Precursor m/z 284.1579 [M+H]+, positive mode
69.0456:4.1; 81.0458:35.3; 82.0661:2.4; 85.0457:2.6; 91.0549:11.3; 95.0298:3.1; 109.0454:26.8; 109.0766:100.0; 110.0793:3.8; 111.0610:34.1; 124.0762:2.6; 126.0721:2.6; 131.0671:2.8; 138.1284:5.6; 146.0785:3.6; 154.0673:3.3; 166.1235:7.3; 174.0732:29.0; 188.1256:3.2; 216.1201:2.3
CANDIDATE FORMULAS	C13H24ClF2NO (-2.9 ppm), C14H19F2N3O (+3.5 ppm), C11H26ClN3OS (+7.5 ppm), C11H23F2N3OS (-8.4 ppm), C7H16F3N9 (+9.0 ppm); 17 CHNOPSFCl formulas within 10 ppm
FORMULA	C14H19F2N3O
FRAGMENTS	174.0732 C8H10F2NO+, 166.1235 C10H16NO+, 138.1284 C9H16N+
SMILES	CCC(C(=O)N1CCC2(CC1)CC2(F)F)n1cccn1
INSTRUMENT	Bruker timsTOF Pro 2
COLLISION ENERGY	40 eV
CCS	161.7
